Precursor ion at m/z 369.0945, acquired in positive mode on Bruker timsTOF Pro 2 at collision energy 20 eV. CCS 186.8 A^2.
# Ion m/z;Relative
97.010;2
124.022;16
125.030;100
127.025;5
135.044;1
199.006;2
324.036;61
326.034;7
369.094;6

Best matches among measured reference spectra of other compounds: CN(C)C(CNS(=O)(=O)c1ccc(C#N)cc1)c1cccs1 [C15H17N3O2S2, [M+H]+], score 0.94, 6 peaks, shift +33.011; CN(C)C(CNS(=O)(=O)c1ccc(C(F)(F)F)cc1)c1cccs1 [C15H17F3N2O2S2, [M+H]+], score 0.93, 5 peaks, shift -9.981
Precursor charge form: [M+H]+
So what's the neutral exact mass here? 368.0864
What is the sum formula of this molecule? C16H20N2O4S2
Annotate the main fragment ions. 324.036 C14H14NO4S2+; 125.030 C6H7NS+; 124.022 C6H6NS+
RDB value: 8
Report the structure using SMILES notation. COC(=O)c1ccc(S(=O)(=O)NCC(c2cccs2)N(C)C)cc1
